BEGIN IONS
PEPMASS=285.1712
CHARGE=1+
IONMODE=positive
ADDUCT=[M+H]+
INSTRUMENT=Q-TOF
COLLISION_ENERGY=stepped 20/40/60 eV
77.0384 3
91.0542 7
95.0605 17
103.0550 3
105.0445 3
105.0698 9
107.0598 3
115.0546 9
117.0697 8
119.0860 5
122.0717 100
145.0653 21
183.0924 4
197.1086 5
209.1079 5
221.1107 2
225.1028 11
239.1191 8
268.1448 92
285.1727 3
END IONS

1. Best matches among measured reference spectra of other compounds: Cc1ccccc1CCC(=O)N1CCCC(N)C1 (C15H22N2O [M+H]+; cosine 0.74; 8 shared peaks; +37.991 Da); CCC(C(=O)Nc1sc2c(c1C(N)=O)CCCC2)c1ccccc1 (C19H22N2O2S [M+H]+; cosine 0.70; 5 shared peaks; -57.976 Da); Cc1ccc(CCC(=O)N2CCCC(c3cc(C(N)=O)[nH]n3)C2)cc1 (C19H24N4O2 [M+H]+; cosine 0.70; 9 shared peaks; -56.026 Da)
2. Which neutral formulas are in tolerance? C16H20N4O (+0.7 ppm), C13H21FN4O2 (-3.3 ppm), C9H17FN10 (+6.2 ppm), C11H26FN2O3P (-9.1 ppm); 17 CHNOPSFCl formulas within 10 ppm
3. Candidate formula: C16H20N4O
4. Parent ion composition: C16H21N4O+
5. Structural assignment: NCc1cccc(CCC(=O)N2CCc3[nH]ncc3C2)c1
